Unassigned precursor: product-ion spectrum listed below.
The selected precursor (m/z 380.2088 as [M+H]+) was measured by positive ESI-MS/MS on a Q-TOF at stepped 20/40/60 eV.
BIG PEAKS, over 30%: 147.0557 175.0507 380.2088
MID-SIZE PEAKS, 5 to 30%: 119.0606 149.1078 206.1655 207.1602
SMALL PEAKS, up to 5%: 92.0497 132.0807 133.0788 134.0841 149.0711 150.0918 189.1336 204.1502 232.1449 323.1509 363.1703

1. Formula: C21H25N5O2
2. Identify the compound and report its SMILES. Cc1cc(NC(=O)c2ccc3c(c2)[nH]c(=O)n3C)cc(N2CCN(C)CC2)c1
